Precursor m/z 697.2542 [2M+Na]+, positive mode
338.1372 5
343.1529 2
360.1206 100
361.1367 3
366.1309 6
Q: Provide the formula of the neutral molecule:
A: C20H19NO4
Q: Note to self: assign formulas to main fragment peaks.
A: 360.1206 C20H19NNaO4+
Q: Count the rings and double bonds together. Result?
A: 12
Q: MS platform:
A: Bruker timsTOF Pro 2
Q: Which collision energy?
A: 20 eV
Q: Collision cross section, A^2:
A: 261.6
